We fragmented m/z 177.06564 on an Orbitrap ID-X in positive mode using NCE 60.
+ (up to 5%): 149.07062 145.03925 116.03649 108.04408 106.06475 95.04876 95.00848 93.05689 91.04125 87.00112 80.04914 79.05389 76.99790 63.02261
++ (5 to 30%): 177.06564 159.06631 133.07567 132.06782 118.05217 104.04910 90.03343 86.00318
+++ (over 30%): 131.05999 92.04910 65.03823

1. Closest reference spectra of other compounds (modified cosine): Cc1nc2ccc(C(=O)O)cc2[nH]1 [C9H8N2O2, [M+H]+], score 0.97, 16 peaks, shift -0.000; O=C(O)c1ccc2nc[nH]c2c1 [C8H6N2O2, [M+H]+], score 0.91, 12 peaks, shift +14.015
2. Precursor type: [M+H]+
3. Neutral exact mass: 176.0586
4. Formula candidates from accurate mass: C9H8N2O2 (-1.2 ppm), C4H9ClN6 (+3.6 ppm)
5. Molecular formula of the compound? C9H8N2O2
6. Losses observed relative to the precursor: CO2 (carbon dioxide) to 133.07567, CH2O2 (formic acid (or H2O + CO)) to 131.05999
7. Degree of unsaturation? 7
8. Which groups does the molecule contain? carboxylic acid, benzene ring, imidazole
9. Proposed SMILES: Cn1cnc2cc(C(=O)O)ccc21
